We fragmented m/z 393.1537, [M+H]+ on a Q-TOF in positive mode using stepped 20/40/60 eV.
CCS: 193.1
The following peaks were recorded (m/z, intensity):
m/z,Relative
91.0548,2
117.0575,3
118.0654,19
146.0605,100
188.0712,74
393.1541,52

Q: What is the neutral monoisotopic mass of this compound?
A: 392.1460
Q: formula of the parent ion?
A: C19H20F3N4O2+
Q: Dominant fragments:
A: 188.0712 C11H10NO2+; 146.0605 C9H8NO+; 118.0654 C8H8N+
Q: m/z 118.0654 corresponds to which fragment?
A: C8H8N+
Q: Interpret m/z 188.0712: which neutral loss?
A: C8H10F3N3
Q: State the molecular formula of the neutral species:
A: C19H19F3N4O2
Q: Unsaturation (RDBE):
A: 11
Q: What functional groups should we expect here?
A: amide; benzene ring; pyrazole; trifluoromethyl
Q: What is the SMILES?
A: CC(=O)N1CCc2cc(C(=O)N3CCC(C(F)(F)F)n4nc(C)cc43)ccc21
